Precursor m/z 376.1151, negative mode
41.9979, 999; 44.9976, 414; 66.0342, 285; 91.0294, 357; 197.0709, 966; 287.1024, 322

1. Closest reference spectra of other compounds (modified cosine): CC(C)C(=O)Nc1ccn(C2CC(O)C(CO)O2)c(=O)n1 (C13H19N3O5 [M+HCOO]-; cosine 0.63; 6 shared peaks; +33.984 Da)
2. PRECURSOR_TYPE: [M+HCOO]-
3. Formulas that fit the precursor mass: C16H17N3O5 (+0.2 ppm), C17H21N3S2 (-2.4 ppm), C11H18ClN7O3 (+2.8 ppm), C17H18FN3OS (+4.3 ppm); 28 CHNOPSFCl formulas within 5 ppm
4. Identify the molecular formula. C16H17N3O5
5. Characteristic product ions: 41.9979 = cyanate
6. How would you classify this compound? Nucleosides, nucleotides, and analogues > Pyrimidine nucleosides > Pyrimidine 2-deoxyribonucleosides
7. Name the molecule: N4-Benzoyl-2'-deoxycytidine
8. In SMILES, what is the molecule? O=C(Nc1ccn(C2CC(O)C(CO)O2)c(=O)n1)c1ccccc1
9. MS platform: Orbitrap ID-X
10. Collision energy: NCE 60%
